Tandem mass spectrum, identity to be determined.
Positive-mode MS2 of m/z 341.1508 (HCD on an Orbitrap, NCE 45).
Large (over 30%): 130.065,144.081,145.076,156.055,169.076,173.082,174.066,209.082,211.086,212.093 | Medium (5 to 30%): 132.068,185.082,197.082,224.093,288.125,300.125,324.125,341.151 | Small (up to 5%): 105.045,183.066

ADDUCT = [M+H]+
NEUTRAL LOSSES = H3N (ammonia) to 324.125
FORMULA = C20H16N6
SMILES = c1ccc(-c2ccnc3nc(CCc4c[nH]c5ccccc45)nn23)nc1
